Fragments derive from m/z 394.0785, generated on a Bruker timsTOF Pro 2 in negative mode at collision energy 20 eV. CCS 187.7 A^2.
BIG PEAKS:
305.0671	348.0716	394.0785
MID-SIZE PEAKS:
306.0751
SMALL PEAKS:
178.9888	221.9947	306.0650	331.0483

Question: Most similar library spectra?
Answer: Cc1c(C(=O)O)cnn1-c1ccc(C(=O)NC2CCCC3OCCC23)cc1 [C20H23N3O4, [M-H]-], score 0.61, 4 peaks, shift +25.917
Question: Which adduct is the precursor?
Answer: [M+HCOO]-
Question: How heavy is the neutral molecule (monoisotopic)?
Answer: 349.0805
Question: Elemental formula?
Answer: C14H15ClF3N3O2
Question: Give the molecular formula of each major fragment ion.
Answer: 348.0716 C14H14ClF3N3O2-, 305.0671 C13H13ClF3N2O-, 221.9947 C8H4ClF3NO-
Question: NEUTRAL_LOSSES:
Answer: CH2O2 (formic acid from the adduct) to 348.0716
Question: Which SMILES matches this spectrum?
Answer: NC(=O)NC1CCN(C(=O)c2cc(Cl)cc(C(F)(F)F)c2)CC1
